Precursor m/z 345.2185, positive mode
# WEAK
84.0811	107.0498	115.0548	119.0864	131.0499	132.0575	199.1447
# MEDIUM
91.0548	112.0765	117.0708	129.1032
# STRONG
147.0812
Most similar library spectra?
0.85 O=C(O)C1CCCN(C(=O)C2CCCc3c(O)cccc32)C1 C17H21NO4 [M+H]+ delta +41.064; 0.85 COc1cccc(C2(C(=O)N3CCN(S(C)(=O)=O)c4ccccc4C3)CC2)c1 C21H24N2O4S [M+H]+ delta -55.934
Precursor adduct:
[M+H]+
What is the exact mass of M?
344.2100
Suggest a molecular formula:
C20H28N2O3
Q: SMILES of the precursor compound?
C1Cc2c(OC)cccc2C1NC(=O)C1CCN(C(=O)C(C)C)CC1
Instrument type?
Bruker timsTOF Pro 2
Energy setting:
40 eV
CCS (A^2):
187.3
